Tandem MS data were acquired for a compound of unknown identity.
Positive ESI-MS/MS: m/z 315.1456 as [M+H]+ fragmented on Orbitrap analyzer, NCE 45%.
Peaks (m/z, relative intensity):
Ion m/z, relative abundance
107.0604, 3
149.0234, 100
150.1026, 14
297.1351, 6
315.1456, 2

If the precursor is [M+H]+, then M = 315.1456 - 1.0073 = 314.1383 Da.
Formula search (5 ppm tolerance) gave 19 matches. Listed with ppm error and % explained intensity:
C16H18N4O3 +1.4 ppm, 100%
C13H19FN4O4 -2.3 ppm, 100%
C11H19ClN8O +4.1 ppm, 100%
Coverage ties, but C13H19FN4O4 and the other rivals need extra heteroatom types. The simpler C16H18N4O3 is right (+1.4 ppm; RDBE 10).
Explained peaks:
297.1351 C16H17N4O2+, loss of water (H2O)
150.1026 C8H12N3+, loss of C8H7NO3
149.0234 C8H5O3+, loss of C8H14N4
Cleaved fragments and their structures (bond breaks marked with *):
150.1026 *Cc1nc(C)cc(N(C)C)n1
149.0234 *C(=O)c1ccc2c(c1)OCO2
Result: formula C16H18N4O3, SMILES Cc1cc(N(C)C)nc(CNC(=O)c2ccc3c(c2)OCO3)n1
